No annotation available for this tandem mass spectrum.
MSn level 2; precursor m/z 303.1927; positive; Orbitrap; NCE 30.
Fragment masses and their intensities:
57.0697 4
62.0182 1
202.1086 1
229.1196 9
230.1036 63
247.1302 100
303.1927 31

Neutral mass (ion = [M+H]+): 303.1927 - 1.0073 = 302.1854 Da.
Got 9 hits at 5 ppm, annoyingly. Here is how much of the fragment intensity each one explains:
C15H22N6O -0.3 ppm, 99%
C7H24ClFN10 -1.2 ppm, 93%
C15H30N2S2 +1.3 ppm, 94%
m/z 229.1196: C11H13N6+ (C15H22N6O); unassigned (C15H30N2S2).
The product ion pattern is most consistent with C15H22N6O (mass error -0.3 ppm, RDBE 8).
Subformula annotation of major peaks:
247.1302 C11H15N6O+, loss of butene (C4H8)
230.1036 C11H12N5O+, loss of C4H11N
229.1196 C11H13N6+, loss of C4H10O
57.0697 C4H9+, loss of C11H14N6O; butyl cation
ID: Cc1nnc2c(N3CCC(C(=O)NC(C)(C)C)C3)nccn12  FORMULA: C15H22N6O
